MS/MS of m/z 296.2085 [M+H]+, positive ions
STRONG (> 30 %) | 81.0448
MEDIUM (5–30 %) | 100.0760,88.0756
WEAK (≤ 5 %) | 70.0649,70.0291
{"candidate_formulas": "C14H25N5O2 (+1.3 ppm), C11H26FN5O3 (-2.5 ppm), C9H26ClN9 (+4.2 ppm), C12H30N3O3P (-4.3 ppm), C13H29NO6 (+5.9 ppm); 7 CHNOPSFCl formulas within 10 ppm", "formula": "C14H25N5O2", "precursor_ion": "C14H26N5O2+", "fragments": "100.0760 C5H10NO+; 88.0756 C4H10NO+; 81.0448 C4H5N2+; 70.0649 C4H8N+", "smiles": "N(Cc1cc[nH]n1)C(=O)NCC(C(C)C)N1CCOCC1", "instrument": "Bruker timsTOF Pro 2", "collision_energy": "60 eV", "ccs": "169.3"}
